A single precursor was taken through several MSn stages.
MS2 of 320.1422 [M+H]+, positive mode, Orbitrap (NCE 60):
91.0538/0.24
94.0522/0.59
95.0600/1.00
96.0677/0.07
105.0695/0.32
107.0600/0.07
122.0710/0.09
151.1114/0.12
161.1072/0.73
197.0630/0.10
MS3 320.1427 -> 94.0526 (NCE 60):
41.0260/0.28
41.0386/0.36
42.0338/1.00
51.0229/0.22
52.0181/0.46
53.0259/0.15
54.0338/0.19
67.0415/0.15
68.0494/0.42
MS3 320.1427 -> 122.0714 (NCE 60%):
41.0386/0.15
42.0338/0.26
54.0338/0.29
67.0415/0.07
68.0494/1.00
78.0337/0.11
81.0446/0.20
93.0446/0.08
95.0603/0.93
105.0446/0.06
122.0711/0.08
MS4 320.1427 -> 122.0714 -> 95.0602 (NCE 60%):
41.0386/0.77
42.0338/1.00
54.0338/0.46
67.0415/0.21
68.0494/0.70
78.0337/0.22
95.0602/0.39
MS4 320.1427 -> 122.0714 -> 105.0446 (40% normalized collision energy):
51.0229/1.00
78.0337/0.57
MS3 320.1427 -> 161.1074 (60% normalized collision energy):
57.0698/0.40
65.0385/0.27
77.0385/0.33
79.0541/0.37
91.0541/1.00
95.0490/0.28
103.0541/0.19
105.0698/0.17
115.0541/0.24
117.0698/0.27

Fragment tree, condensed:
C16H22N3O2S+ -(C11H16NO2S)-> C5H6N2+
C16H22N3O2S+ -(C10H14O2S)-> C6H8N3+ -(CHN)-> C5H7N2+
C16H22N3O2S+ -(C10H14O2S)-> C6H8N3+ -(H3N)-> C6H5N2+
Formula	C16H21N3O2S
Smiles	CC(C)(C)c1ccc(S(=O)(=O)N2CCc3nc[nH]c3C2)cc1
